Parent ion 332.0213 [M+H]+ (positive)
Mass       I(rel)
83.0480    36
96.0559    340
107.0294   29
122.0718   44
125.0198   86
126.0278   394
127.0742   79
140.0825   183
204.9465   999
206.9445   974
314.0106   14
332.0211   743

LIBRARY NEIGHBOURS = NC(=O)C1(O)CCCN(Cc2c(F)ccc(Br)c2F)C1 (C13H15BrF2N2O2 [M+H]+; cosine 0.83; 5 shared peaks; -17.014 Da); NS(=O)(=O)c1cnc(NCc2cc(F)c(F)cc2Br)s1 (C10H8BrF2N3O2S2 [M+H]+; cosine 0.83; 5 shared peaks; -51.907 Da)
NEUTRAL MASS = 331.0132
FORMULA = C12H12BrF2N3O
NAME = 2-(3-{[(4-bromo-2,6-difluorophenyl)methyl]amino}-1H-pyrazol-1-yl)ethan-1-ol
SMILES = OCCn1ccc(NCc2c(F)cc(Br)cc2F)n1
INSTRUMENT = Bruker timsTOF Pro 2
COLLISION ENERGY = stepped 20/40/60 eV
CCS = 162.2
